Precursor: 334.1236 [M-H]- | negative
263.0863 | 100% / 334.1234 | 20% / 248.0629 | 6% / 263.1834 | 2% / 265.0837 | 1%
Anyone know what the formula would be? C16H21N3O3S. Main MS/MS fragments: 263.0863 C13H15N2O2S-; 248.0629 C12H12N2O2S-. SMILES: CCNC(=O)Nc1nc(-c2ccc(OC)c(COCC)c2)cs1. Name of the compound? 1-{4-[3-(ethoxymethyl)-4-methoxyphenyl]-1,3-thiazol-2-yl}-3-ethylurea. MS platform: Bruker timsTOF Pro 2. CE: 20 eV. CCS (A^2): 191.5.
